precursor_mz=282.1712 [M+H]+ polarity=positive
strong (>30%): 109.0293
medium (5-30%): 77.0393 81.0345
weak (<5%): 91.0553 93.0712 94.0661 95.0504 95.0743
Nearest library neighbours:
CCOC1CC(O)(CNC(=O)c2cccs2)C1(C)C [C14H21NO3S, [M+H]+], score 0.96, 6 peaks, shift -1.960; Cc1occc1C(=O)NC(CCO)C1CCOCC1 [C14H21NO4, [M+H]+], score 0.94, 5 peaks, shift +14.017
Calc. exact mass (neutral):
281.1627
Formula:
C15H23NO4
Major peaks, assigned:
109.0293 C6H5O2+; 94.0661 C6H8N+; 91.0553 C7H7+; 81.0345 C5H5O+
Please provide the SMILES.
CCOC1CC(CO)(NC(=O)c2occc2C)C1(C)C
Which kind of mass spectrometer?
Bruker timsTOF Pro 2
CE:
60 eV
